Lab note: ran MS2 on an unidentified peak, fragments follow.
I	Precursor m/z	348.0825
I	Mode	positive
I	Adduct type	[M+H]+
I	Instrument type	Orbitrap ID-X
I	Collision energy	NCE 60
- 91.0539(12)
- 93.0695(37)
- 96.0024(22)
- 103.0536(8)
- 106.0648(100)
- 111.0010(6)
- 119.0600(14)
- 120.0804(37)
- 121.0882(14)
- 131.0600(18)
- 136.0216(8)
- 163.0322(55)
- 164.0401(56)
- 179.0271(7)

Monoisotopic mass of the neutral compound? 347.0762. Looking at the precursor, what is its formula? C16H18N3O2S2+. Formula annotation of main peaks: 164.0401 C8H8N2S+; 163.0322 C8H7N2S+; 120.0804 C8H10N+; 106.0648 C7H8N+; 93.0695 C7H9+. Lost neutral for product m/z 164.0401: C8H10NO2S. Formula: C16H17N3O2S2. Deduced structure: CCc1ccc(NS(=O)(=O)c2cc(-c3ccn[nH]3)sc2C)cc1.
